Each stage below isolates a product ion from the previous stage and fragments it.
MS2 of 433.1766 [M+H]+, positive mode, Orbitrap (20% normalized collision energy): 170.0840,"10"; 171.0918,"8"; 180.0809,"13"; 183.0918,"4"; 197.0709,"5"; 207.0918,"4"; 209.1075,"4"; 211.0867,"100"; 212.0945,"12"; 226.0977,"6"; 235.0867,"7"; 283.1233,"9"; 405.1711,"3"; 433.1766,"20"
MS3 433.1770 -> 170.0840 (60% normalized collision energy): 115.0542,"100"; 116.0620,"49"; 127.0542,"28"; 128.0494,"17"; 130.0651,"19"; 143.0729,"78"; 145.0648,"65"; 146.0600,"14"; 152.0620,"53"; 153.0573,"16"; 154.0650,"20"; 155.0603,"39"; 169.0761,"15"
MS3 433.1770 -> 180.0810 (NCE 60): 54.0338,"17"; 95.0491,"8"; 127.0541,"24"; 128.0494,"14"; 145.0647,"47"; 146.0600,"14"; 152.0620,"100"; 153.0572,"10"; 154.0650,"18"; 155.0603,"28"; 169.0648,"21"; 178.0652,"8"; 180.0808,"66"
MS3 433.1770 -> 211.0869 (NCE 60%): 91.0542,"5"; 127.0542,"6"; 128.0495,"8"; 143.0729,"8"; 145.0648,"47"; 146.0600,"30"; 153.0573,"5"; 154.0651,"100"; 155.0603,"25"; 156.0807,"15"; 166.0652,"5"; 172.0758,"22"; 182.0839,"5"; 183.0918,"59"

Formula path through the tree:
C26H21N6O+ -(C15H11N4O)-> C11H10N2+
C26H21N6O+ -(C13H10N4)-> C13H11N2O+
FORMULA: C26H20N6O
SMILES: O=C(Cn1nnc(-c2ccncc2)c1-c1ccccc1)Nc1ccc(-c2ccccc2)cn1
NAME: IWP-O1
